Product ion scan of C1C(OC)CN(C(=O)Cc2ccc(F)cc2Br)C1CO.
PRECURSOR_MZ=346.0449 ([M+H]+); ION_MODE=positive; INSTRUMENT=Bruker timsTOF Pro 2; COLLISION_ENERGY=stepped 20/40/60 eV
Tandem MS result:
strong (>30%): 346.0460 [C14H18BrFNO3+] 328.0353 [C14H16BrFNO2+] 186.9563 [C7H5BrF+] 132.1030 [C6H14NO2+]
medium (5-30%): 114.0923 [C6H12NO+] 108.0378 [C7H5F+] 107.0300 [C7H4F+] 100.0769 [C5H10NO+] 82.0661 [C5H8N+]
